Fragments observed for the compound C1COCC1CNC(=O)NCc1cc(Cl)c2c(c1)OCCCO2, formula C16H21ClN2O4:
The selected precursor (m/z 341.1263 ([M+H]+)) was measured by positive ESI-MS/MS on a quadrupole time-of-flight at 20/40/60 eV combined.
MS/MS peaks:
+++ (30-100%)	341.127 [C16H22ClN2O4+], 197.037 [C10H10ClO2+], 169.006 [C8H6ClO2+], 102.092 [C5H12NO+]
++ (5-30%)	157.005 [C7H6ClO2+]
CCS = 178.7
